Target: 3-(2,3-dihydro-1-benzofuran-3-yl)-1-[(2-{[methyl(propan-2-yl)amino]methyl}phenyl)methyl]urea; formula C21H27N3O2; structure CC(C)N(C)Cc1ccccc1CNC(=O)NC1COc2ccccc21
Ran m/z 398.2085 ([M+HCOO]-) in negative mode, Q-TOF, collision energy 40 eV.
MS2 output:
Masse 93.034, Int. 311 "C6H5O-"; Masse 106.041, Int. 23; Masse 107.050, Int. 144 "C7H7O-"; Masse 117.035, Int. 33 "C8H5O-"; Masse 118.029, Int. 106 "C7H4NO-"; Masse 133.053, Int. 62 "C8H7NO-"; Masse 134.061, Int. 1000 "C8H8NO-"; Masse 352.171, Int. 29; Masse 352.179, Int. 22; Masse 353.181, Int. 21
